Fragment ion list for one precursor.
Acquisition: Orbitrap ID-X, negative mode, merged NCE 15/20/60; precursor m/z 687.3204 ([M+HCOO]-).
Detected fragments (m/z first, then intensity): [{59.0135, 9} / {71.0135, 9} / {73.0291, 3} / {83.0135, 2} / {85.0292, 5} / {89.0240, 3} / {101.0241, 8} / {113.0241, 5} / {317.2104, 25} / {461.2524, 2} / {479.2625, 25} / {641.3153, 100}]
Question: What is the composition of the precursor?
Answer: C33H51O15-
Question: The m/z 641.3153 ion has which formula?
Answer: C32H49O13-
Question: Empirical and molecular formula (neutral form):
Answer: C32H50O13
Question: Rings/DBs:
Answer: 8
Question: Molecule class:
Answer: Lipids and lipid-like molecules > Prenol lipids > Terpene glycosides
Question: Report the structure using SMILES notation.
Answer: C=C1CC23CCC4C(C)(C(=O)O)CCCC4(C)C2CCC1(OC1OC(CO)C(O)C(O)C1OC1OC(CO)C(O)C(O)C1O)C3
Question: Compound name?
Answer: Steviolbioside
Question: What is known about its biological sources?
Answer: Stevia rebaudiana
